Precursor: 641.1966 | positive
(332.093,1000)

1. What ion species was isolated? [2M+Na]+
2. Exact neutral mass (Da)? 309.1035
3. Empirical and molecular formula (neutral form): C15H19NO4S
4. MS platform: Bruker timsTOF Pro 2
5. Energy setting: 20 eV
6. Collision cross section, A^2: 243.0
